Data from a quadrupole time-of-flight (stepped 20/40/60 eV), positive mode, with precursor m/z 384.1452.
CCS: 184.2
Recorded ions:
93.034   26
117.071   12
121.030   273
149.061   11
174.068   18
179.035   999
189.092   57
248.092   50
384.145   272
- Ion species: [M+H]+
- Elemental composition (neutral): C21H21NO6
- In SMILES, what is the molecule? O=C(O)COc1ccc(C(=O)N2CCCC2c2cccc3c2OCCO3)cc1
- Putative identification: 2-{4-[2-(2,3-dihydro-1,4-benzodioxin-5-yl)pyrrolidine-1-carbonyl]phenoxy}acetic acid
